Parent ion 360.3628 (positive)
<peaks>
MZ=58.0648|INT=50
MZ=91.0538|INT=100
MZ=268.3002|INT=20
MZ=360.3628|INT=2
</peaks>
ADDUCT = [M]+
FORMULA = C25H46N+
FRAGMENTS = 268.3002 C18H38N+; 91.0538 C7H7+; 58.0648 C3H8N+
CLASS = Benzene and substituted derivatives / Phenylmethylamines
NAME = Cetalkonium
SMILES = CCCCCCCCCCCCCCCC[N+](C)(C)Cc1ccccc1
INSTRUMENT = Orbitrap ID-X
COLLISION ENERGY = NCE 45
